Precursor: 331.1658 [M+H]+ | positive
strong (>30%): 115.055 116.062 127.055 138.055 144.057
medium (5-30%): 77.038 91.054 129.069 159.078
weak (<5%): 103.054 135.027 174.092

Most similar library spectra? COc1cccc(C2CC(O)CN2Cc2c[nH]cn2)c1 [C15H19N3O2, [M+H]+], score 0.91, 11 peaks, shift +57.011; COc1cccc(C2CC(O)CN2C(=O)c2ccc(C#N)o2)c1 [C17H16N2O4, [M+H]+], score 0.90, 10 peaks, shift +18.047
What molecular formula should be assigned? C18H22N2O4
Write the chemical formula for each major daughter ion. 144.057 C10H8O+; 138.055 C7H8NO2+; 127.055 C10H7+; 116.062 C9H8+; 115.055 C9H7+
Any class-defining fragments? 91.054 = benzyl/tropylium, 77.038 = phenyl
Annotated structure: COc1cccc(C2CC(O)CN2C(=O)c2cc(C(C)C)on2)c1
Putative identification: 5-(3-methoxyphenyl)-1-[5-(propan-2-yl)-1,2-oxazole-3-carbonyl]pyrrolidin-3-ol
MS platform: Bruker timsTOF Pro 2
Energy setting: 60 eV
Collision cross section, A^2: 181.6
